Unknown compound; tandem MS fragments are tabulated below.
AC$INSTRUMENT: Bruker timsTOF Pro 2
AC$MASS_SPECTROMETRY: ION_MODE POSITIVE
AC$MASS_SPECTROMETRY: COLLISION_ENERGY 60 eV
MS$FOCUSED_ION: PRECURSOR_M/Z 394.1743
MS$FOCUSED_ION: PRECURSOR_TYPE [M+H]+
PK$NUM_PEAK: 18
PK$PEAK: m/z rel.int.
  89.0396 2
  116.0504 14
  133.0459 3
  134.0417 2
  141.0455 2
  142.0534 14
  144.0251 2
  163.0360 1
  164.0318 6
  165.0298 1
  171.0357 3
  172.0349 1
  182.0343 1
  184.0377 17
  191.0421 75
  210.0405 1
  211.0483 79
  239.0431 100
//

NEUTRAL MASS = 393.1664
PRECURSOR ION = C20H23F3N3O2+
FRAGMENTS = 239.0431 C11H6F3N2O+, 211.0483 C10H6F3N2+, 191.0421 C10H5F2N2+
FORMULA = C20H22F3N3O2
RDBE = 10
GROUPS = amide, benzene ring, piperidine, pyrazole, trifluoromethyl
SMILES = O=C(c1ccc(-n2ccc(C(F)(F)F)n2)cc1)N1CCC(OC2CCC2)CC1
NAME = 4-cyclobutoxy-1-{4-[3-(trifluoromethyl)-1H-pyrazol-1-yl]benzoyl}piperidine
